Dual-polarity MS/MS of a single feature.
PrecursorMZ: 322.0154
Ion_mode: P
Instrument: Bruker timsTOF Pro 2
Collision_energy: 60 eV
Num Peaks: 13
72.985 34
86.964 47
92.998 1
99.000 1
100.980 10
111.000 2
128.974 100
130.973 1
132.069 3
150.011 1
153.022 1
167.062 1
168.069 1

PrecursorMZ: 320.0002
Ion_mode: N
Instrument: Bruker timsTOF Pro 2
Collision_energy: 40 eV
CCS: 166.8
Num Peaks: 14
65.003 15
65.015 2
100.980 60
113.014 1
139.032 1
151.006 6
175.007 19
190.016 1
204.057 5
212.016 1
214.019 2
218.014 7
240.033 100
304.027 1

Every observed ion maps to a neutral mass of 321.0081 from 322.0154 as [M+H]+, 321.0075 from 320.0002 as [M-H]-.
formula: C14H9Cl2N3O2
fragments: from the [M-H]- precursor, 240.033 C13H7ClN3-, 218.014 C10H5ClN3O-, 175.007 C9H4ClN2-, 100.980 C4H2ClO-, 65.003 C4HO-
smiles: c1(C(=O)Nc2ccnn2-c2ccc(Cl)cc2)ccoc1Cl
